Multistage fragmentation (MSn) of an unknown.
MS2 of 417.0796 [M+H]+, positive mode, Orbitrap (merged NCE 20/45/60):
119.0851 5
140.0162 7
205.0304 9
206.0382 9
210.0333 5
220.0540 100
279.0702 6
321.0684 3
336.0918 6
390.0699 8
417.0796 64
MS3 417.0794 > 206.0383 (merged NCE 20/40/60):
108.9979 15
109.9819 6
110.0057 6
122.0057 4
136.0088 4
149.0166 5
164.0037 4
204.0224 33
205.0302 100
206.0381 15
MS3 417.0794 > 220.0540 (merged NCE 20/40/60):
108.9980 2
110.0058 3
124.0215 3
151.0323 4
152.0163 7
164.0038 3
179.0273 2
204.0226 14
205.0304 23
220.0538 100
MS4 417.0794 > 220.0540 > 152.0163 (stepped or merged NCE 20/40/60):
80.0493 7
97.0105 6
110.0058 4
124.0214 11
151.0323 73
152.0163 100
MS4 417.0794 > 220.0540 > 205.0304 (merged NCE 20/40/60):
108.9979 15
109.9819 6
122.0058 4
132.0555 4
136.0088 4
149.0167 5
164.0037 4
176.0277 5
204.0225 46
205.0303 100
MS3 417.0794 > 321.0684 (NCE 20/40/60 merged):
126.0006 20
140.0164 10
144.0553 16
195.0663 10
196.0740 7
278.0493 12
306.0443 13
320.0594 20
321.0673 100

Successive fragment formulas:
C17H17N6O3S2+ -(C8H9N3O2S)-> C9H8N3OS+
C17H17N6O3S2+ -(CH6NO2S)-> C16H11N5OS+
FORMULA	C17H16N6O3S2
NAME	XMU-MP-1
SMILES	CN1C(=O)c2sccc2N(C)c2nc(Nc3ccc(S(N)(=O)=O)cc3)ncc21
